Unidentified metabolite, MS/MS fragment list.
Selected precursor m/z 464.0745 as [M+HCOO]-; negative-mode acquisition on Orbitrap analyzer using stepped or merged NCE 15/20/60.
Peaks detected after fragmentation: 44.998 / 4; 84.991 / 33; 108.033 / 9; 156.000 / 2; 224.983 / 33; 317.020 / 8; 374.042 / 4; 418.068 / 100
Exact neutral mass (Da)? 419.0763
Precursor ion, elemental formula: C17H17F3N3O7S-
Which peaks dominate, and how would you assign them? 418.068 C16H15F3N3O5S-; 224.983 C7H4F3O3S-; 84.991 CF3O-
State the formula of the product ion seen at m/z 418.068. C16H15F3N3O5S-
Characteristic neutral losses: CH2O2 (formic acid from the adduct) to 418.068
Elemental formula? C16H16F3N3O5S
SMILES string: CC(O)CNC(=O)c1ncc(S(=O)(=O)c2ccc(OC(F)(F)F)cc2)cc1N
